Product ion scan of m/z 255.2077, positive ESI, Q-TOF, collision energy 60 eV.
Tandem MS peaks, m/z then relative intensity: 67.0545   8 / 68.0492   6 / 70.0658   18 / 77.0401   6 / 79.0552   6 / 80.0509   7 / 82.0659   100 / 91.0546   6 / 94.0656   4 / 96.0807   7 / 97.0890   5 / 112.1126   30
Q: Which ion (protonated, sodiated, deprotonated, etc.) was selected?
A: [M+H]+
Q: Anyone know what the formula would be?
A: C14H26N2O2
Q: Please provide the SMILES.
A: CC(C)(O)CN(C(=O)NC1CCC1(C)C)C1CC1
